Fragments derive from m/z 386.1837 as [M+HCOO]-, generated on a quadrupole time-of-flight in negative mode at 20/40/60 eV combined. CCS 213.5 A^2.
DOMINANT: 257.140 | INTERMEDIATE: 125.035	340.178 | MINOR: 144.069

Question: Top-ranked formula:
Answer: C18H23N5O2
Question: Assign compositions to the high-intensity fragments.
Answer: 340.178 C18H22N5O2-, 257.140 C14H17N4O-, 125.035 C5H5N2O2-
Question: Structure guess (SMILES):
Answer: CCCc1c(NC(=O)NC2CNC(=O)C2)cnn1-c1ccc(C)cc1
